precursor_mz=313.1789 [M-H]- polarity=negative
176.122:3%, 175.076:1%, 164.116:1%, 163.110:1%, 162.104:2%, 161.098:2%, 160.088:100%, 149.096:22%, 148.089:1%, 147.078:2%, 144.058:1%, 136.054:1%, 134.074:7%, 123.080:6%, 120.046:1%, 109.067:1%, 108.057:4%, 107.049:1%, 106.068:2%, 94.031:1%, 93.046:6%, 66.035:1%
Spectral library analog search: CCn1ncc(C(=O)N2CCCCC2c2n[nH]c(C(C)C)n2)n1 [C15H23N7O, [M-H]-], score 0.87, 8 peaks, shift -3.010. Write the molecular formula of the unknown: C16H22N6O. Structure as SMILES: Cc1nccnc1C(=O)N1CCCCC1c1n[nH]c(C(C)C)n1. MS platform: Bruker timsTOF Pro 2. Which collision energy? 60 eV. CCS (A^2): 177.1.
